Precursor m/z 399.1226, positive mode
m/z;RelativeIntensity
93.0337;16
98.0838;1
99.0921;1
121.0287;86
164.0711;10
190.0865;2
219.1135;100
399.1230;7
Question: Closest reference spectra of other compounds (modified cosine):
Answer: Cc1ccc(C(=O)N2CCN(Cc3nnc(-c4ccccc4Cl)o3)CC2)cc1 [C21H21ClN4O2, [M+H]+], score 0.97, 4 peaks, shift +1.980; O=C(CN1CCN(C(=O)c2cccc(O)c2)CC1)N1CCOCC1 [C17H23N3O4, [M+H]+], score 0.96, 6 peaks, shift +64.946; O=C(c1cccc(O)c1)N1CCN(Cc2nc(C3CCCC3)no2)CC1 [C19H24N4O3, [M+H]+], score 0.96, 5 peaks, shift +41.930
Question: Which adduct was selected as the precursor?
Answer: [M+H]+
Question: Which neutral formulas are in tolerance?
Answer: C14H23FN2O8S (-1.5 ppm), C20H19ClN4O3 (+1.9 ppm), C12H23ClN6O5S (+3.5 ppm), C10H25ClFN4O7P (+5.0 ppm), C11H20F2N8O2S2 (+8.7 ppm); 187 CHNOPSFCl formulas within 10 ppm
Question: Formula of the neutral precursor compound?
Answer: C20H19ClN4O3
Question: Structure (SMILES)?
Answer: O=C(c1cccc(O)c1)N1CCN(Cc2nnc(-c3ccccc3Cl)o2)CC1
Question: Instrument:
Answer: Bruker timsTOF Pro 2
Question: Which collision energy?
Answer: stepped 20/40/60 eV
Question: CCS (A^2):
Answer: 201.0
